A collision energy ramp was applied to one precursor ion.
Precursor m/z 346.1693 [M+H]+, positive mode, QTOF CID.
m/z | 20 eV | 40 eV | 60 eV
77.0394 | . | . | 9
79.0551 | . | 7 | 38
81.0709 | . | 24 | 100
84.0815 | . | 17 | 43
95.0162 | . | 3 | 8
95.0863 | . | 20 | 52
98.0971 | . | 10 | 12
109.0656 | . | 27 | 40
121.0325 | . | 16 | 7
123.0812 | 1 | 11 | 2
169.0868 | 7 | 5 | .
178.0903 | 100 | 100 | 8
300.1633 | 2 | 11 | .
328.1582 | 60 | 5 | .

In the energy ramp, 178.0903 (C7H16NO2S+) starts as the base peak and 81.0709 (C6H9+) ends as it.
{"fragments": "328.1582 C16H26NO4S+; 300.1633 C15H26NO3S+; 178.0903 C7H16NO2S+; 123.0812 C8H11O+; 121.0325 C4H9O2S+; 109.0656 C7H9O+; 98.0971 C6H12N+; 95.0863 C7H11+", "formula": "C16H27NO5S", "smiles": "CC(CS(C)(=O)=O)N(C(=O)CC1(CC(=O)O)CCCC1)C1CC1"}
